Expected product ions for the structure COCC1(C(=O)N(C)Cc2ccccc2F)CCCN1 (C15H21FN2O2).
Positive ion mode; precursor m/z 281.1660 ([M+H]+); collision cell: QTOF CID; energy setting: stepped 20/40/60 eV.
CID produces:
mz,intensity,formula
82.0655,17,C5H8N+
85.0654,3,C5H9O+
109.0454,4,C7H6F+
114.0922,100,C6H12NO+
281.1670,7,C15H22FN2O2+
CCS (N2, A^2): 162.8
